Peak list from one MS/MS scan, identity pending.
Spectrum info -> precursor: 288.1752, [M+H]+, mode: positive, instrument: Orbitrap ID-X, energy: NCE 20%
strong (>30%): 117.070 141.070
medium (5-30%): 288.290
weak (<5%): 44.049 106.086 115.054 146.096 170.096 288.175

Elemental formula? C21H21N
Inferred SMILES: CN(CC=Cc1ccccc1)Cc1cccc2ccccc12
Name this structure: Naftifine
